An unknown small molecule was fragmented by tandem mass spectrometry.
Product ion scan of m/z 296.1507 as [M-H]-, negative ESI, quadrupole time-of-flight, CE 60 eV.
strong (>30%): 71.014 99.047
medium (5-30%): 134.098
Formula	C15H23NO5
Smiles	O=C(OC1CCC1)N1CCCC(O)(C2(C(=O)O)CCC2)C1
